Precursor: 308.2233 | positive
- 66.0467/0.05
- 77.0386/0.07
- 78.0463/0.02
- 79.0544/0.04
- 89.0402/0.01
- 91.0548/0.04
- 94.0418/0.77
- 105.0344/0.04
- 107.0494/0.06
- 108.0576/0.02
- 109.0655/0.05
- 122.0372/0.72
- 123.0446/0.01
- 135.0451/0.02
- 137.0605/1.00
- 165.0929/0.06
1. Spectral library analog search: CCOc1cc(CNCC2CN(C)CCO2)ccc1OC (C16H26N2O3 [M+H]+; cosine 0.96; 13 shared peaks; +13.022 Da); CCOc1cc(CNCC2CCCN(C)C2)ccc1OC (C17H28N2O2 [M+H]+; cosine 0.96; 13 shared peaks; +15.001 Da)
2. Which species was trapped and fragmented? [M+H]+
3. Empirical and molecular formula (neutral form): C18H29NO3
4. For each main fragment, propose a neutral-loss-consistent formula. 137.0605 C8H9O2+, 122.0372 C7H6O2+, 94.0418 C6H6O+
5. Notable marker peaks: 107.0494 = hydroxybenzyl; 91.0548 = benzyl/tropylium; 77.0386 = phenyl
6. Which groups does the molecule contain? methoxy, secondary amine, benzene ring
7. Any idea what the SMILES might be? CCOc1cc(CNCC2CCOC2C(C)C)ccc1OC
8. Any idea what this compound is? [(3-ethoxy-4-methoxyphenyl)methyl]({[(2R,3R)-2-(propan-2-yl)oxolan-3-yl]methyl})amine
9. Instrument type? Bruker timsTOF Pro 2
10. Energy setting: 60 eV
11. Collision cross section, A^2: 179.7
